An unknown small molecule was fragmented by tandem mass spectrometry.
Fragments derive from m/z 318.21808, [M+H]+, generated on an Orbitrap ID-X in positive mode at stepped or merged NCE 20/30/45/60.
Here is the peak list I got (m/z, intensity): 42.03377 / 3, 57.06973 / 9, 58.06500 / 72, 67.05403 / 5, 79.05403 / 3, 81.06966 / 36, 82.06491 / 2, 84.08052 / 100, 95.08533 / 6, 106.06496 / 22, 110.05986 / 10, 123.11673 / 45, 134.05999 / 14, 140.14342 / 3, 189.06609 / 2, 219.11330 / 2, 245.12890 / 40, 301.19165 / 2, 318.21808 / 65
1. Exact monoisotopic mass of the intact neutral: 317.2103
2. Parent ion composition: C18H28N3O2+
3. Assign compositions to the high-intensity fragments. 245.12890 C14H17N2O2+, 123.11673 C9H15+, 84.08052 C5H10N+, 81.06966 C6H9+, 58.06500 C3H8N+
4. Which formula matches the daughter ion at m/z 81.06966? C6H9+
5. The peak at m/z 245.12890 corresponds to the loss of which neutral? C4H11N
6. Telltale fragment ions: 84.08052 = tetrahydropyridinium (piperidine type); 57.06973 = butyl cation
7. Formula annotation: C18H27N3O2
8. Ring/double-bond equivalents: 7
9. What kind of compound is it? Organic acids and derivatives > Carboxylic acids and derivatives > Amino acids, peptides, and analogues
10. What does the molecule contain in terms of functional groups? amide, secondary amine, benzene ring, piperidine
11. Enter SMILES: O=C(Nc1ccc(C)cc1)C(=O)NC1CC(C)(C)NC(C)(C)C1
